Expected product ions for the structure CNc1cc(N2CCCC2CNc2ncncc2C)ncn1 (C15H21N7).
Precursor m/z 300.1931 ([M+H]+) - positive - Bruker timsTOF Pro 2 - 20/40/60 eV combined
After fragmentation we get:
#mz;abundance %;label
81.045;9;C4H5N2+
137.082;19;C6H9N4+
163.098;14;C8H11N4+
191.129;100;C10H15N4+
300.193;71;C15H22N7+
CCS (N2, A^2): 171.5
